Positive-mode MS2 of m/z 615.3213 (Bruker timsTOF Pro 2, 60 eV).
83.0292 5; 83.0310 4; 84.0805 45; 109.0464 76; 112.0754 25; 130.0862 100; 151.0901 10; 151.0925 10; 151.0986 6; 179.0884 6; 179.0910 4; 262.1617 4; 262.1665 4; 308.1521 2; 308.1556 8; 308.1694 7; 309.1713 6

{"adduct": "[2M+H]+", "formula": "C17H22FNO3", "fragments": "130.0862 C6H12NO2+; 112.0754 C6H10NO+; 84.0805 C5H10N+", "smiles": "CC(CCc1ccccc1F)C(=O)N1CCC(C)(C(=O)O)C1"}
